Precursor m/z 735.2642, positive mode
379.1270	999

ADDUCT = [2M+Na]+
FORMULA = C19H20N2O5
FRAGMENTS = 379.1270 C19H20N2NaO5+
INSTRUMENT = Bruker timsTOF Pro 2
COLLISION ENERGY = stepped 20/40/60 eV
CCS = 265.0
